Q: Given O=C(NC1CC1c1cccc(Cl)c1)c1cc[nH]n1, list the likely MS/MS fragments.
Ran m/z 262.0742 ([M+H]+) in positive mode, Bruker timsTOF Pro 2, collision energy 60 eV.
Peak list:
| m/z | rel. int. |
|---|---|
| 89.0393 | 7 |
| 95.0247 | 100 |
| 115.0547 | 46 |
| 116.0623 | 25 |
| 125.0157 | 8 |
Ion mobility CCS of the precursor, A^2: 162.7
